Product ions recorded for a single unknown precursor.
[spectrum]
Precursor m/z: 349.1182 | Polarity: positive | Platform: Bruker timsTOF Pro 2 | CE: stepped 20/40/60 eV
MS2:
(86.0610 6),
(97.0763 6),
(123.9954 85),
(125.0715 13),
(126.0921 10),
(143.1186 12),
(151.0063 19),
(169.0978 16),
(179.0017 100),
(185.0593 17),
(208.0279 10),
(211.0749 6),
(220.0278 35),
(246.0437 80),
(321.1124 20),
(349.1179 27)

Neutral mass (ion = [M+H]+): 349.1182 - 1.0073 = 348.1109 Da.
formula_candidates=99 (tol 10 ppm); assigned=C15H17ClN6O2; error=+2.2 ppm; rdbe=10
Fragment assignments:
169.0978 C8H13N2O2+, loss of C7H5ClN4
143.1186 C7H15N2O+, loss of C8H3ClN4O
126.0921 C7H12NO+, loss of C8H6ClN5O
125.0715 C6H9N2O+, loss of C9H9ClN4O
123.9954 C6H3ClN+, loss of C9H15N5O2
Compound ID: 1-{2-[(4aS,7aR)-4-methyl-octahydropyrrolo[3,4-b][1,4]oxazine-6-carbonyl]-4-chlorophenyl}-1H-1,2,3,4-tetrazole; molecular formula C15H17ClN6O2; SMILES CN1CCOC2CN(C(=O)c3cc(Cl)ccc3-n3cnnn3)CC21
